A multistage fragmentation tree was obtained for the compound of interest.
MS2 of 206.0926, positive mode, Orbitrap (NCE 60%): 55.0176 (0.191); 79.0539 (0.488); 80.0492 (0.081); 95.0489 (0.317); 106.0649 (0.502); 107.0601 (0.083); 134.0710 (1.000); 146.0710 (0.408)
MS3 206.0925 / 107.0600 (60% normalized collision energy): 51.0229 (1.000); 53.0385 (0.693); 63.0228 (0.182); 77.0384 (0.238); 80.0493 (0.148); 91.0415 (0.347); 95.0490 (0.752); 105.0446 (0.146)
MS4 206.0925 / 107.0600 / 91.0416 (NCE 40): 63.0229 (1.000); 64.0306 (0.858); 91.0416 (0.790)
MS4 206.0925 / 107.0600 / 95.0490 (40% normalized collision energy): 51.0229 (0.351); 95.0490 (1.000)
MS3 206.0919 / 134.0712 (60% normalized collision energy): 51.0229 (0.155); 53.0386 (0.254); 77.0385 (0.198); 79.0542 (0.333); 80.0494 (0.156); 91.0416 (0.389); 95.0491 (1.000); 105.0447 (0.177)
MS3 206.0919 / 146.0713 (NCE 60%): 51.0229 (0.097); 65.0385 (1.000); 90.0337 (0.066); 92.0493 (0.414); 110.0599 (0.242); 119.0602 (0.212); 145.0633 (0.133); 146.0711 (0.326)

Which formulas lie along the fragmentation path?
C10H12N3O2+, minus C3H4O2 gives C7H8N3+
C10H12N3O2+, minus C2H4O2 gives C8H8N3+
Question: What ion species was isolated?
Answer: [M+H]+
Question: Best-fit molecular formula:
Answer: C10H11N3O2
Question: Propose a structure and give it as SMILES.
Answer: Cc1cnc2nn(CCC(=O)O)cc2c1
